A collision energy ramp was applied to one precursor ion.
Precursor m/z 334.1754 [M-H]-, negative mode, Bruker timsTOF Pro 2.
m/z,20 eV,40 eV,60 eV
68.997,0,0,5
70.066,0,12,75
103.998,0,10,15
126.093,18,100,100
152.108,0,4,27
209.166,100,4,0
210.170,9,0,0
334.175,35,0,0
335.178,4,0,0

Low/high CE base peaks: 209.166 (C12H21N2O-) / 126.093 (C7H12NO-).
fragments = 209.166 C12H21N2O-; 152.108 C9H14NO-; 126.093 C7H12NO-; 70.066 C4H8N-
formula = C15H24F3N3O2
smiles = O=C(CC1CCCC1)N1CCCN(C(=O)NCC(F)(F)F)CC1
